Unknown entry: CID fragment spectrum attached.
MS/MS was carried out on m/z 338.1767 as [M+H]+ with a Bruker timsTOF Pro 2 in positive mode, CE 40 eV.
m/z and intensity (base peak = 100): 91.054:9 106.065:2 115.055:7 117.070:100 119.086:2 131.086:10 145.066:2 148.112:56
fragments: 148.112 C10H14N+; 131.086 C10H11+; 117.070 C9H9+
formula: C21H23NO3
rdbe: 11
smiles: OC(=O)C(CC)(CNC(=O)C1Cc2ccccc2C1)c1ccccc1
name: 2-{[(2,3-dihydro-1H-inden-2-yl)formamido]methyl}-2-phenylbutanoic acid
